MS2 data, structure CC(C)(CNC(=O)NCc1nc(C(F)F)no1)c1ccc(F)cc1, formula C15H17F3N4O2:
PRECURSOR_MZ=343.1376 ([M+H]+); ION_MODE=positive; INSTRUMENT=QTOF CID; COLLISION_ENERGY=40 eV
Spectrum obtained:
W [≤ 5 %]	83.0295	151.0909 [C10H12F+]	194.0956
M [5–30 %]	123.0250	123.0610	150.0466
S [> 30 %]	109.0453 [C7H6F+]	121.0209 [C3H3F2N2O+]
CCS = 170.0
